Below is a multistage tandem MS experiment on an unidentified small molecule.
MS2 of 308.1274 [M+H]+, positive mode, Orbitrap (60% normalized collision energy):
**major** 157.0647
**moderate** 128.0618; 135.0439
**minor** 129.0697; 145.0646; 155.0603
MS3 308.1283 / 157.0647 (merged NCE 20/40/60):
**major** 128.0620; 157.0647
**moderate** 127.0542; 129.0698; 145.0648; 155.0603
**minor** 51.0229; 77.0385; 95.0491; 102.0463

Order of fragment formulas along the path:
C19H18NO3+, minus C8H9NO2 gives C11H9O+
Give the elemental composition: C19H17NO3. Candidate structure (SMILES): COc1ccc(C(=O)NCc2ccc(-c3ccoc3)cc2)cc1. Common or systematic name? N-(4-(furan-3-yl)benzyl)-4-methoxybenzamide.
